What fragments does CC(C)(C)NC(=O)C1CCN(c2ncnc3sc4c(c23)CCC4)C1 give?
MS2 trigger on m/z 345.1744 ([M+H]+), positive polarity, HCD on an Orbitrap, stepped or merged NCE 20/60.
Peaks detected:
{57.0696, 5}
{98.0597, 7}
{120.0804, 5}
{138.0909, 2}
{148.0752, 8}
{175.0323, 3}
{192.0587, 2}
{204.0588, 4}
{244.0901, 11}
{254.0745, 10}
{271.1011, 4}
{272.0852, 38}
{289.1117, 19}
{345.1737, 100}
